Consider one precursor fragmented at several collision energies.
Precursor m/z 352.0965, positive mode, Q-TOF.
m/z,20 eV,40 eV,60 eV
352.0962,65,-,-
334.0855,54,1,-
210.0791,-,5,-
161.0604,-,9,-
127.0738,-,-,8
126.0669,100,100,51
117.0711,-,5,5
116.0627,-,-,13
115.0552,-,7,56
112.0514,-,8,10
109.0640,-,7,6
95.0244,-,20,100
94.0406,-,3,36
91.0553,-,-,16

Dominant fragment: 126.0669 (C5H8N3O+) at low energy, 95.0244 (C4H3N2O+) at high energy.
Question: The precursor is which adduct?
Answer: [M+H]+
Question: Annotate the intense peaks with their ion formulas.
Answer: 334.0855 C15H16N3O4S+; 126.0669 C5H8N3O+; 116.0627 C9H8+; 115.0552 C9H7+; 112.0514 C4H6N3O+; 95.0244 C4H3N2O+; 94.0406 C4H4N3+; 91.0553 C7H7+
Question: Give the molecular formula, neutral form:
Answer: C15H17N3O5S
Question: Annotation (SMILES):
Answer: COc1nn(C)cc1NS(=O)(=O)c1cc(C(=O)O)cc2c1CCC2
